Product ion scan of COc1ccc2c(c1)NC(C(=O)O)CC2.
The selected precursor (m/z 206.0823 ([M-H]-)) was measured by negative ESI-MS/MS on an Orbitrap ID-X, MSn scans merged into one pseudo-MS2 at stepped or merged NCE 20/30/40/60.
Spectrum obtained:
strong (>30%): 206.082 [C11H12NO3-] 162.092 [C10H12NO-]
medium (5-30%): 160.076 [C10H10NO-]
weak (<5%): 144.045 [C9H6NO-] 132.045 [C8H6NO-]
